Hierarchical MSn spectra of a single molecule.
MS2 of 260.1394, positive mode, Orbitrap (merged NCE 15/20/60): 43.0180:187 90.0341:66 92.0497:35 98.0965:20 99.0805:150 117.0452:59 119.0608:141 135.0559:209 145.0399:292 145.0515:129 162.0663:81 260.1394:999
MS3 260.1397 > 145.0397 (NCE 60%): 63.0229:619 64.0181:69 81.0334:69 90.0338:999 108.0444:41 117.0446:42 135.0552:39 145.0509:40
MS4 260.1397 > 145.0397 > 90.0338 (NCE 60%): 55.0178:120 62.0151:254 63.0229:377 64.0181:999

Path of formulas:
C14H18N3O2+ -(C6H13NO)-> C8H5N2O+ -(C2HNO)-> C6H4N+
What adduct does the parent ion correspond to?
[M+H]+
Anyone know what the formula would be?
C14H17N3O2
Top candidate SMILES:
CC1OCCC1(C)NC(=O)c1cccc2[nH]ncc12
